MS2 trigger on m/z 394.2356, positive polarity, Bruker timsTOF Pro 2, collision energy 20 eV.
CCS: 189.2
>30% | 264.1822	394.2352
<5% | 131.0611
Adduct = [M+H]+
Neutral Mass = 393.2277
Formula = C21H27N7O
Fragments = 264.1822 C13H22N5O+
Smiles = Cc1nc(C(=O)N(C)C)nc(N2CCC(NCc3ccc4[nH]cnc4c3)C2)c1C
